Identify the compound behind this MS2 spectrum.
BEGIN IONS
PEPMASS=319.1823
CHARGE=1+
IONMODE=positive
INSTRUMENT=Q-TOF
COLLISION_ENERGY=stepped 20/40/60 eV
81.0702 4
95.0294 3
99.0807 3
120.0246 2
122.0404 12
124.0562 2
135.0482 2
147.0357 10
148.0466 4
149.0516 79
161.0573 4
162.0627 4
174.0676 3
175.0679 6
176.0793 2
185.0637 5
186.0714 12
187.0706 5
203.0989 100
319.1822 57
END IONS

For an [M+H]+ ion, the uncharged species has mass 319.1823 - 1.0073 = 318.1750 Da.
24 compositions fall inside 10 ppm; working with C18H23FN2O2 (+2.1 ppm; RDBE 8).
Annotated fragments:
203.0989 C12H12FN2+, loss of C6H12O2
186.0714 C12H9FN+, loss of C6H15NO2
149.0516 C8H6FN2+, loss of C10H18O2
147.0357 C8H4FN2+, loss of C10H20O2
122.0404 C7H5FN+, loss of C11H19NO2
Fragmentation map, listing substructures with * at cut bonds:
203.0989 *C1CCN(c2ccc(F)cc2C#N)CC1
122.0404 *c1ccc(F)cc1C#N
Compound: 5-fluoro-2-{4-[(oxan-2-yl)methoxy]piperidin-1-yl}benzonitrile. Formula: C18H23FN2O2. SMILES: N#Cc1cc(F)ccc1N1CCC(OCC2CCCCO2)CC1.
